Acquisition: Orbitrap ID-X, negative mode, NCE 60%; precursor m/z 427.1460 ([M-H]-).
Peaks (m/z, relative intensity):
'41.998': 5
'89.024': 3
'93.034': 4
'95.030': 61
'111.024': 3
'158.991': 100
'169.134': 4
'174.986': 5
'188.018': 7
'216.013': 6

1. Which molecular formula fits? C18H25FN4O5S
2. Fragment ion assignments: 169.134 C9H17N2O-, 95.030 C6H4F-, 41.998 CNO-
3. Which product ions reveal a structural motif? 41.998 = cyanate
4. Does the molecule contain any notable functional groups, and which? amide; alcohol; sulfonamide; urea; benzene ring; piperidine; pyrrolidine
5. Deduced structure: NC(=O)N1CCCC(CNC(=O)C2CC(O)CN2S(=O)(=O)c2ccc(F)cc2)C1
